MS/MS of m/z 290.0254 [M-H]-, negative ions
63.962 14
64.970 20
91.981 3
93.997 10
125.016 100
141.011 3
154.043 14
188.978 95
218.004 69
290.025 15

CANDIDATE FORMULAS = C13H5N7S (-0.1 ppm), C11H14ClNO4S (-1.8 ppm), C11H7FN5O2P (+1.8 ppm), C8H12ClF2NO6 (+1.9 ppm); 26 CHNOPSFCl formulas within 5 ppm
FORMULA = C11H14ClNO4S
GROUPS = carboxylic acid, sulfonamide, benzene ring, aryl chloride
SMILES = Cc1ccc(Cl)cc1S(=O)(=O)N(C)C(C)C(=O)O
INSTRUMENT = Orbitrap ID-X, MSn scans merged into one pseudo-MS2
COLLISION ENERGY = stepped or merged NCE 20/30/40/60
